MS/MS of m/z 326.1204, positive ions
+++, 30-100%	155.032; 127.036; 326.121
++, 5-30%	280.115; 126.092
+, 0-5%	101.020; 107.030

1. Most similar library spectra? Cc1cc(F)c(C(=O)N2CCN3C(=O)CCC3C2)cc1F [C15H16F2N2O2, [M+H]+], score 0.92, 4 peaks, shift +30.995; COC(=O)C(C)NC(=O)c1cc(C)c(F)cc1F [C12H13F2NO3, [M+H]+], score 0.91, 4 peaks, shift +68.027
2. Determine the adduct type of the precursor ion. [M+H]+
3. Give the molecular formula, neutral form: C16H17F2NO4
4. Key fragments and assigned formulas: 280.115 C15H16F2NO2+; 155.032 C8H5F2O+; 127.036 C7H5F2+
5. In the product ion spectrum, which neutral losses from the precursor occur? CH2O2 (formic acid (or H2O + CO)) to 280.115
6. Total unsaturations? 8
7. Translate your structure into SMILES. C1COCC2CN(C(=O)c3ccc(C(F)F)cc3)CC12C(=O)O
8. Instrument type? Bruker timsTOF Pro 2
9. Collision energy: 20/40/60 eV combined
10. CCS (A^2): 174.5
